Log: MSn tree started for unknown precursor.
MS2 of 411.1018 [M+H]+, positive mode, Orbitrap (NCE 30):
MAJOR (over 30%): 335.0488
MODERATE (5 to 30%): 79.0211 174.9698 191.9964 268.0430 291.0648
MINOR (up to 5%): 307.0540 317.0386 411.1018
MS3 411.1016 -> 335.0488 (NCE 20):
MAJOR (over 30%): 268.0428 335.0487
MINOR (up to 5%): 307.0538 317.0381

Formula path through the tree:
C21H19N2O5S+ -(C3H8O2)-> C18H11N2O3S+
FORMULA	C21H18N2O5S
SMILES	COCCOC(=O)C1=C(N)Oc2c(c(=O)sc3ccccc23)C1c1cccnc1
NAME	2-methoxyethyl 2-amino-5-oxo-4-(3-pyridinyl)-4H,5H-thiochromeno[4,3-b]pyran-3-carboxylate
